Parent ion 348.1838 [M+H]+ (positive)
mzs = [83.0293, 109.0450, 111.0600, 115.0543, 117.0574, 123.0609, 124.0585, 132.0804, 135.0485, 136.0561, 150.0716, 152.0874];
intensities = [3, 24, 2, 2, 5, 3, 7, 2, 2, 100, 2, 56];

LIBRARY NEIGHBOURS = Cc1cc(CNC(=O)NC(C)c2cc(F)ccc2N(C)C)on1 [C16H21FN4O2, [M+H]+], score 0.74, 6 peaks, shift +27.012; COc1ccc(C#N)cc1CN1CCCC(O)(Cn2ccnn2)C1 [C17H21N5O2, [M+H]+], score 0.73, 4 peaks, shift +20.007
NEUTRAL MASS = 347.1758
CANDIDATE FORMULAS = C14H23F2N5O3 (-1.1 ppm), C17H22FN5O2 (+2.2 ppm), C16H27ClFN3O2 (-3.1 ppm), C20H21N5O (+5.5 ppm); 40 CHNOPSFCl formulas within 10 ppm
FORMULA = C17H22FN5O2
DIAGNOSTIC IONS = 109.0450 = fluorobenzyl
SMILES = CN(C)c1ccc(F)cc1CN1CCCC(n2cc(C(=O)O)nn2)C1
INSTRUMENT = Bruker timsTOF Pro 2
COLLISION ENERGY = 60 eV
CCS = 177.9
